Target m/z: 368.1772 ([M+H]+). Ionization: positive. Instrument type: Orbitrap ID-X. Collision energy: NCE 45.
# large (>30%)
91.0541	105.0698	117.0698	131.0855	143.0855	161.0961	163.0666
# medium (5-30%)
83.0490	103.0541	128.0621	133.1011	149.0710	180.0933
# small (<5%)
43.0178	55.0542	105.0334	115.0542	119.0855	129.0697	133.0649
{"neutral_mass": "367.1696", "formula": "C21H22FN3O2", "groups": "amide; benzene ring; imidazole; aryl fluoride", "smiles": "Cn1c(CNC(=O)C2(c3ccccc3)CCOCC2)nc2cc(F)ccc21"}
